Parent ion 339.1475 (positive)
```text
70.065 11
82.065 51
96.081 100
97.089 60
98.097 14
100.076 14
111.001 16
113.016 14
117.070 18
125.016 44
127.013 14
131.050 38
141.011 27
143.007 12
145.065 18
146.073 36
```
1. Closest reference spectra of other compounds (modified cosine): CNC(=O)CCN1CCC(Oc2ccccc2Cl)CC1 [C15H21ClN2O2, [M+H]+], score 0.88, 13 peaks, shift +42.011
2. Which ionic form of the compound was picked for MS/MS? [M+H]+
3. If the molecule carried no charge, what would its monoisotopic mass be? 338.1397
4. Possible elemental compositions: C17H23ClN2O3 (+1.5 ppm), C16H28Cl2O3 (-3.9 ppm), C11H24ClN6O2P (+4.5 ppm), C17H23ClF4 (-6.6 ppm), C12H21ClF2N6O (-9.2 ppm); 54 CHNOPSFCl formulas within 10 ppm
5. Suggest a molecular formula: C17H23ClN2O3
6. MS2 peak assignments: 131.050 C9H7O+, 125.016 C7H6Cl+, 97.089 C6H11N+, 96.081 C6H10N+, 82.065 C5H8N+
7. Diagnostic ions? 125.016 = chlorobenzyl; 100.076 = methylene-morpholinium
8. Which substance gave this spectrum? 2-[4-(2-chlorophenoxy)piperidin-1-yl]-1-(morpholin-4-yl)ethan-1-one
9. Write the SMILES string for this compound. O=C(CN1CCC(Oc2ccccc2Cl)CC1)N1CCOCC1
10. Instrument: Bruker timsTOF Pro 2
11. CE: 60 eV
12. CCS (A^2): 182.9
